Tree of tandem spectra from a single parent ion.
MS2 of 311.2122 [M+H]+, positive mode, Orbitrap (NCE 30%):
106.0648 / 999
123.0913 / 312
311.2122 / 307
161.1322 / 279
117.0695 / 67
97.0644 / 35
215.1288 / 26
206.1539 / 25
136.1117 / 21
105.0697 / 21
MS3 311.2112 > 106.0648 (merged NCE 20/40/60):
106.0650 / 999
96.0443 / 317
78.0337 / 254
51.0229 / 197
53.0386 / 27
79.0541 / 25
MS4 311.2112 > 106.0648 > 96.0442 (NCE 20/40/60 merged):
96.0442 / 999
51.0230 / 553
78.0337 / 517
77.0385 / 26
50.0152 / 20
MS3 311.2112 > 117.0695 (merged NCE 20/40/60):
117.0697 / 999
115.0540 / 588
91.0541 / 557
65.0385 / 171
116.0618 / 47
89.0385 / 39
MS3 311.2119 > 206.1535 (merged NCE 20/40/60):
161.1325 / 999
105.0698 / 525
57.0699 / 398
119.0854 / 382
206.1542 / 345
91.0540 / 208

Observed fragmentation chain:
C20H27N2O+ -(C13H19NO)-> C7H8N+
C20H27N2O+ -(C11H18N2O)-> C9H9+
C20H27N2O+ -(C7H7N)-> C13H20NO+
Formula: C20H26N2O
Smiles: CC(C)Cc1ccc(C(C)C(=O)NCCc2ccccn2)cc1
Name: 2-[4-(2-methylpropyl)phenyl]-N-[2-(pyridin-2-yl)ethyl]propanamide
